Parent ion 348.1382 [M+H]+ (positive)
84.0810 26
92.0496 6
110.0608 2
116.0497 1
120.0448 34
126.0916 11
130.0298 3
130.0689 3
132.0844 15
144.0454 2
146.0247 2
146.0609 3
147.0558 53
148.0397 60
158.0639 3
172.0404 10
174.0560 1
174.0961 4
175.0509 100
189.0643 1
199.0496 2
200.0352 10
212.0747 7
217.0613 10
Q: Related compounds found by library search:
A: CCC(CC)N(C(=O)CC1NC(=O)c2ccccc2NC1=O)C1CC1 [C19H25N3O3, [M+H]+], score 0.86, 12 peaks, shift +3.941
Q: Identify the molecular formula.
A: C17H21N3O3S
Q: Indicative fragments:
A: 84.0810 = tetrahydropyridinium (piperidine type)
Q: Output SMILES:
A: C(C(=O)N1CCC(SC)CC1)C1NC(=O)c2ccccc2NC1=O
Q: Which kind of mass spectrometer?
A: Bruker timsTOF Pro 2
Q: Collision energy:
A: 40 eV
Q: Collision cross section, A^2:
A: 178.5
